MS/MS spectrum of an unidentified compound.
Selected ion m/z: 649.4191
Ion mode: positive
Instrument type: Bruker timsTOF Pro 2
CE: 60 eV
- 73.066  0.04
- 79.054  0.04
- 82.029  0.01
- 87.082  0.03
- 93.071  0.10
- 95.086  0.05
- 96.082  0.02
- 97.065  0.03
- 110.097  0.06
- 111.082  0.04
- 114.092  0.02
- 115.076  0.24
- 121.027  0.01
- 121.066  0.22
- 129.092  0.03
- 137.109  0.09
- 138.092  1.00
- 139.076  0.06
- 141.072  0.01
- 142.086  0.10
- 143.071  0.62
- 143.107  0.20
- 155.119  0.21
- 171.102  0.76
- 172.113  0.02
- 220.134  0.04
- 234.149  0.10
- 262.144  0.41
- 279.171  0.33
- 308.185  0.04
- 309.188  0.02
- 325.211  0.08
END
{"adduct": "[2M+H]+", "precursor_ion": "C34H57N4O8+", "fragments": "171.102 C9H15O3+; 143.071 C7H11O3+; 138.092 C8H12NO+", "formula": "C17H28N2O4", "rdbe": "5", "smiles": "N(C(=O)CC(C)(C)CC(=O)OCC)C1CCC(=O)NC1C1CC1"}
